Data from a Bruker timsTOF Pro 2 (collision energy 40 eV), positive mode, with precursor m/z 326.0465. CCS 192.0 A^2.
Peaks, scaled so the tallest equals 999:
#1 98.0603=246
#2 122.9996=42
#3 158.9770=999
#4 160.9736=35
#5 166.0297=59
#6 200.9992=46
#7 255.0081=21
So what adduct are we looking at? [M+H]+
Chemical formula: C14H13Cl2N3O2
Which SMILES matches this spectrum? CN1CC(c2nc(Cc3c(Cl)cccc3Cl)no2)CC1=O
Name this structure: 4-{3-[(2,6-dichlorophenyl)methyl]-1,2,4-oxadiazol-5-yl}-1-methylpyrrolidin-2-one
